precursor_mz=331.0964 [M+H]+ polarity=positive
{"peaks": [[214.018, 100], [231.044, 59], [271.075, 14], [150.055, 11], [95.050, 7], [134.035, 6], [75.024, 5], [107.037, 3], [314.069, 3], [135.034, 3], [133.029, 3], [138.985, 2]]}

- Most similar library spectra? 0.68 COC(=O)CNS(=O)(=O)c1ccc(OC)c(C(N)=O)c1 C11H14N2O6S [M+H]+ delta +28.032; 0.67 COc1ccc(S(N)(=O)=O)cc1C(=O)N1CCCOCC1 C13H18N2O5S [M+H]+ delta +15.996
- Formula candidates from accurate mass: C13H18N2O6S (+1.7 ppm), C16H15ClN4O2 (+2.3 ppm), C16H17F3O2S (-3.1 ppm); 84 CHNOPSFCl formulas within 10 ppm
- Neutral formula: C13H18N2O6S
- Main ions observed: 271.075 C11H15N2O4S+, 231.044 C8H11N2O4S+, 214.018 C8H8NO4S+, 150.055 C8H8NO2+, 134.035 C8H6O2+, 107.037 C6H5NO+, 75.024 C6H3+
- Canonical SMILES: COc1ccc(S(=O)(=O)NC(C)(C)CC(=O)O)cc1C(N)=O
- MS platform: Bruker timsTOF Pro 2
- Which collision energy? stepped 20/40/60 eV
- Collision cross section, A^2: 170.5
